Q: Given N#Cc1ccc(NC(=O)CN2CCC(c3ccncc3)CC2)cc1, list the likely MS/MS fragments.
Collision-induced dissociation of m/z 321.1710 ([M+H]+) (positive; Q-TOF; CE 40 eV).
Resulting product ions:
**Strong (> 30 %)** 80.0498 [C5H6N+]	132.0816 [C9H10N+]	175.1236 [C11H15N2+]
**Medium (5–30 %)** 70.0652 [C4H8N+]	94.0655 [C6H8N+]	96.0813 [C6H10N+]	117.0578 [C8H7N+]	120.0816 [C8H10N+]	130.0656 [C9H8N+]	131.0608 [C8H7N2+]	146.0972 [C10H12N+]	160.1004 [C10H12N2+]	238.0973	240.1132 [C14H14N3O+]
**Weak (≤ 5 %)** 82.0655 [C5H8N+]	106.0650 [C7H8N+]	134.0974 [C9H12N+]	144.0803 [C10H10N+]	162.1147 [C10H14N2+]
